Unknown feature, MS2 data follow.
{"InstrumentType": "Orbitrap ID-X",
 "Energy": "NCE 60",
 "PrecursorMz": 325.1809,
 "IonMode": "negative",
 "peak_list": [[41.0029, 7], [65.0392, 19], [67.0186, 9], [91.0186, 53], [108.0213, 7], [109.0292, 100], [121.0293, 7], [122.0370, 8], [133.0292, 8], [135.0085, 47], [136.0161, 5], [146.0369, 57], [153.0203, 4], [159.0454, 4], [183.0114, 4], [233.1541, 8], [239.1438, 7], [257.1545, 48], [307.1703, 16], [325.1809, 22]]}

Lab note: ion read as [M-H]-, so M = 325.1809 + 1.0073 = 326.1882 Da.
5 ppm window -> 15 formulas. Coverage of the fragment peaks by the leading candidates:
C21H26O3 -0.1 ppm, 98%
C15H27N4O2P +3.1 ppm, 82%
C18H27FO4 -3.6 ppm, 85%
C14H23FN6O2 +4.7 ppm, 82%
Top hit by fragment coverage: C21H26O3 [-0.1 ppm, RDBE 9]
What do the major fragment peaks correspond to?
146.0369 C9H6O2-, loss of C12H19O
135.0085 C7H3O3-, loss of C14H22
109.0292 C6H5O2-, loss of C15H20O
91.0186 C6H3O-, loss of C15H22O2
65.0392 C5H5-, loss of C16H20O3
Which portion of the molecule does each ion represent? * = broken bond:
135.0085 *C(=O)c1c(O)cccc1O
109.0292 *c1c(O)cccc1O
Anyone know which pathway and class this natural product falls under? Polyketides; Aromatic polyketides; Catechols with side chains
Name: Malabaricone a; Formula: C21H26O3; SMILES: O=C(CCCCCCCCc1ccccc1)c1c(O)cccc1O
